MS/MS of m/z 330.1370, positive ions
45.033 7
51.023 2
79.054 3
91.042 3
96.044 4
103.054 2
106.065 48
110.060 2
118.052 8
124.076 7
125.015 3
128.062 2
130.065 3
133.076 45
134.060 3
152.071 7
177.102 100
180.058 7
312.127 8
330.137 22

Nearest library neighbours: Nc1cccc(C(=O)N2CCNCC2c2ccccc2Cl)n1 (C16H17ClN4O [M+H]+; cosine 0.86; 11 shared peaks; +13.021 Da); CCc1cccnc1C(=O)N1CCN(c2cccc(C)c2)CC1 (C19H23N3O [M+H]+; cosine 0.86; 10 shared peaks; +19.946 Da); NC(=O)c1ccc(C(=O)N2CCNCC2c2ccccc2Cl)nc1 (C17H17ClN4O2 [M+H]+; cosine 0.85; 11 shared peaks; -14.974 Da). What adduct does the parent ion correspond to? [M+H]+. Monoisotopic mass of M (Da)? 329.1295. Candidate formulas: C11H19F4N5S (0.0 ppm), C15H23NO5S (+0.1 ppm), C18H20ClN3O (+0.7 ppm), C14H21FN3O3P (-2.2 ppm), C12H24FNO6S (-3.4 ppm); 22 CHNOPSFCl formulas within 5 ppm. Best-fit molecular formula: C18H20ClN3O. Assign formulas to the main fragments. 177.102 C10H13N2O+, 133.076 C8H9N2+, 106.065 C7H8N+. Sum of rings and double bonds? 10. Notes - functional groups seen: amide, secondary amine, benzene ring, pyridine, piperazine, aryl chloride. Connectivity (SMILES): CCc1cccnc1C(=O)N1CCNCC1c1cccc(Cl)c1. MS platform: Orbitrap ID-X, MSn scans merged into one pseudo-MS2. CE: merged NCE 20/30/40/60.
